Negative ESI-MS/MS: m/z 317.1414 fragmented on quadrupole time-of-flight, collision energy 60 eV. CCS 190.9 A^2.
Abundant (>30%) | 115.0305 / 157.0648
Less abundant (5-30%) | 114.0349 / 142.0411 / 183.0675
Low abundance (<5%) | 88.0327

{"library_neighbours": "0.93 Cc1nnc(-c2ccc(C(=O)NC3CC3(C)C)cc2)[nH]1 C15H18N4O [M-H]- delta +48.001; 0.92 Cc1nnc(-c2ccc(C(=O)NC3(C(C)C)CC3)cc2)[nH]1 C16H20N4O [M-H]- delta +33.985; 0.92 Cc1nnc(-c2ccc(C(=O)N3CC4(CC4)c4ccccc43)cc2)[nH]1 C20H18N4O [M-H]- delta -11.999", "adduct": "[M-H]-", "neutral_mass": "318.1481", "formula": "C19H18N4O", "fragments": "183.0675 C10H7N4-; 142.0411 C8H4N3-; 114.0349 C8H4N-; 88.0327 C7H4-", "smiles": "c1(C)nnc(-c2ccc(C(=O)NC3(c4ccccc4)CC3)cc2)[nH]1"}
